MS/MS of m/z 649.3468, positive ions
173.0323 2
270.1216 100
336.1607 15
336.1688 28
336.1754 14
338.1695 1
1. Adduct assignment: [2M+Na]+
2. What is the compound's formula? C18H23N3O2
3. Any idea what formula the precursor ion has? C36H46N6NaO4+
4. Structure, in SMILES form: C1=CC2CC1C1CN(C(=O)Nc3cc(C)cnc3OCC)CC21
5. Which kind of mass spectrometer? Bruker timsTOF Pro 2
6. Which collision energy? 60 eV
7. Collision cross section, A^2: 257.0
